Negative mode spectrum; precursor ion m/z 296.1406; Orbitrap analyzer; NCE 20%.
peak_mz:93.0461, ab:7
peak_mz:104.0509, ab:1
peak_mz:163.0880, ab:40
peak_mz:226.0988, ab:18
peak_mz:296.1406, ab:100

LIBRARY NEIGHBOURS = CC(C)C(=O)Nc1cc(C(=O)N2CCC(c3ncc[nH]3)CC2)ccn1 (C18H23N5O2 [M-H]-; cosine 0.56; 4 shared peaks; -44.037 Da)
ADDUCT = [M-H]-
NEUTRAL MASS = 297.1477
CANDIDATE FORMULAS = C8H21FN7O2P (+0.1 ppm), C17H19N3O2 (+0.5 ppm), C10H19N9S (-1.8 ppm), C14H23ClF3N (+2.6 ppm), C14H20FN3O3 (-3.3 ppm); 11 CHNOPSFCl formulas within 5 ppm
FORMULA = C17H19N3O2
FRAGMENTS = 226.0988 C13H12N3O-; 163.0880 C9H11N2O-; 93.0461 C5H5N2-
SMILES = O=C(NCc1ccccc1)c1ccnc(NC(=O)C(C)C)c1
